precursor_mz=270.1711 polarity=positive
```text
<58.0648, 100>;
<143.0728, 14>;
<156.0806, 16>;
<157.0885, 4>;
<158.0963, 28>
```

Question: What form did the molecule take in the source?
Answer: [M+H]+
Question: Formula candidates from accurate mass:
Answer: C15H19N5 (-0.8 ppm), C7H23N7O2S (+1.6 ppm), C14H23NO4 (+4.1 ppm), C12H25F2NOS (+4.9 ppm); 5 CHNOPSFCl formulas within 5 ppm
Question: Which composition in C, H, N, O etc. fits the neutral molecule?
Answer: C15H19N5
Question: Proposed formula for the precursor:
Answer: C15H20N5+
Question: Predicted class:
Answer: Organoheterocyclic compounds > Indoles and derivatives > Tryptamines and derivatives
Question: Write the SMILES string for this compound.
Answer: CN(C)CCc1c[nH]c2ccc(Cn3cncn3)cc12
Question: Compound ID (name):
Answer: rizatriptan
Question: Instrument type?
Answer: Orbitrap ID-X
Question: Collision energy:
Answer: 60% (normalized)
